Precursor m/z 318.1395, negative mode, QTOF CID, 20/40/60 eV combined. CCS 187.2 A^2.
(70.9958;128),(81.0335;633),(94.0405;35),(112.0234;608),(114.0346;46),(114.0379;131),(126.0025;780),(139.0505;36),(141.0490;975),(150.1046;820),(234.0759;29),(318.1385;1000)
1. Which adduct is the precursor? [M-H]-
2. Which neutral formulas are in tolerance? C15H21N5OS (+0.3 ppm), C9H24Cl2FN7 (+4.2 ppm), C10H21F4N5S (+4.4 ppm), C20H18FN3 (-5.3 ppm), C10H19ClFN9 (+10.0 ppm); 32 CHNOPSFCl formulas within 10 ppm
3. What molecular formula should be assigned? C15H21N5OS
4. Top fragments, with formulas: 150.1046 C8H12N3-; 141.0490 C6H9N2S-; 114.0379 C5H8NS-; 112.0234 C5H6NS-; 94.0405 C4H4N3-
5. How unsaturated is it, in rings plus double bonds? 8
6. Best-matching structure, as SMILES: Cc1nc(C)c(CNC(=O)Nc2cnn(C(C)C3CC3)c2)s1
7. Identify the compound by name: 3-[1-(1-cyclopropylethyl)-1H-pyrazol-4-yl]-1-[(2,4-dimethyl-1,3-thiazol-5-yl)methyl]urea
